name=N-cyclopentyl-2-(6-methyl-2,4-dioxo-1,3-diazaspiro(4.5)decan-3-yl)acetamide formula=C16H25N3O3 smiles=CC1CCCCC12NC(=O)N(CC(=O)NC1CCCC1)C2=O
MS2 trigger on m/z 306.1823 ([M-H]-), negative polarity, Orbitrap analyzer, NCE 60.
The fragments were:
# m/z	Relative	label
41.9980	999	CNO-
84.0084	57	C3H2NO2-
138.0917	46	C8H12NO-
139.0868	84	C7H11N2O-
141.1025	224	C7H13N2O-
167.0817	106	C8H11N2O2-
178.0864	36	C10H12NO2-
181.0973	225	C9H13N2O2-
195.1128	113	C10H15N2O2-
249.1107	25	C12H15N3O3-
263.1756	60	C15H23N2O2-
306.1812	115	C16H24N3O3-
